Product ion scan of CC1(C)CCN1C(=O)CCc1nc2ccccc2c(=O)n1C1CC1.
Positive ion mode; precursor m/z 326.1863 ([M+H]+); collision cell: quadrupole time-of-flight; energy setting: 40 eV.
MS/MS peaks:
productMz = 170.0973 | relInt = 3
productMz = 173.0719 | relInt = 16
productMz = 198.0920 | relInt = 2
productMz = 201.0667 | relInt = 56
productMz = 213.1033 | relInt = 17
productMz = 241.0977 | relInt = 100
Ion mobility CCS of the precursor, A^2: 181.7
